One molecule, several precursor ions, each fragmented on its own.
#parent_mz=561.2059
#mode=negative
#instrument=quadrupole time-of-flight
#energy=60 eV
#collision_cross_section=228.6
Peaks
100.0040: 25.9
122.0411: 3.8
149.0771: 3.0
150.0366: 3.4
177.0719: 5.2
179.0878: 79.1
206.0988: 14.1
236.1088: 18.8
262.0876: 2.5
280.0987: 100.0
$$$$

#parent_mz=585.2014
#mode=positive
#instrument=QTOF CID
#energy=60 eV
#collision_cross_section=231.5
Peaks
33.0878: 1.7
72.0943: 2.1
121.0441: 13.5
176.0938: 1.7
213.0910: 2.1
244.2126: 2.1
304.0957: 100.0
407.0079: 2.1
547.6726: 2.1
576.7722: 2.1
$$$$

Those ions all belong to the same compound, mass 281.1066 from 561.2059 as [2M-H]-; 281.1061 from 585.2014 as [2M+Na]+.
FORMULA: C14H16FNO4
FRAGMENTS: from the [2M-H]- precursor, 280.0987 C14H15FNO4-; 236.1088 C13H15FNO2-; 206.0988 C12H13FNO-; 179.0878 C11H12FO-; 100.0040 C3H2NO3-
SMILES: O=C(O)CNC(=O)C1(c2cccc(F)c2)CCOCC1
